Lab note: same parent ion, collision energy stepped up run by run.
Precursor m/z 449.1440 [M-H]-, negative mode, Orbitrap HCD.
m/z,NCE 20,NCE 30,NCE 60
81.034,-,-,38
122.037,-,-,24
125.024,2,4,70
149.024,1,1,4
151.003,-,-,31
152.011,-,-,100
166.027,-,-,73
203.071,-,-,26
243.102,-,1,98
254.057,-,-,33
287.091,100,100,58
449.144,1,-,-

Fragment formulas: 254.057 C15H10O4-, 243.102 C15H15O3-, 203.071 C12H11O3-, 166.027 C8H6O4-, 125.024 C6H5O3-, 122.037 C7H6O2-, 81.034 C5H5O-. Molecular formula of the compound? C22H26O10. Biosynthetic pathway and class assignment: Shikimates and Phenylpropanoids > Flavonoids > Chalcones. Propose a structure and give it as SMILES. COc1cc(O)c(C(=O)CCc2ccc(O)cc2)c(OC2OC(CO)C(O)C(O)C2O)c1. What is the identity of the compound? Asebotin. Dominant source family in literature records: Ericaceae.
